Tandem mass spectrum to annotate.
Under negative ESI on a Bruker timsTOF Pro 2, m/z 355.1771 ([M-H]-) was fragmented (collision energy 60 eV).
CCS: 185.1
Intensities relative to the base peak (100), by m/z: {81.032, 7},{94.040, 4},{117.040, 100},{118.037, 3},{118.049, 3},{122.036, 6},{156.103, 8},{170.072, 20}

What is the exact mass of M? 356.1848
What's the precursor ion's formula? C19H23N4O3-
Which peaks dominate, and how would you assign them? 170.072 C10H8N3-; 156.103 C8H14NO2-; 122.036 C5H4N3O-; 94.040 C4H4N3-
Formula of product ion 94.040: C4H4N3-
Fragment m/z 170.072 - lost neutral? C9H15NO3
Elemental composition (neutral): C19H24N4O3
Compute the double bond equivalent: 10
Functional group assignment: carboxylic acid; amide; benzene ring; piperidine
Candidate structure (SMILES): c1(-n2cnnc2CCC(=O)N2CCCC(CCC(=O)O)C2)ccccc1
Substance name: 3-{1-[3-(4-phenyl-4H-1,2,4-triazol-3-yl)propanoyl]piperidin-3-yl}propanoic acid
